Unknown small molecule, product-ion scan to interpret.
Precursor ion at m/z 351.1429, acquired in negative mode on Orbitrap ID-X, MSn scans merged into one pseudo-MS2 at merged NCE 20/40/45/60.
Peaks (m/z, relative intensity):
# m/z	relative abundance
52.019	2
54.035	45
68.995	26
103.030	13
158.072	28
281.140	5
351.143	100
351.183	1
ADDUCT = [M-H]-
FORMULA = C17H19F3N4O
SMILES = O=C(NC1(C(F)(F)F)CCCCC1)c1cc(-c2cccnc2)nn1C
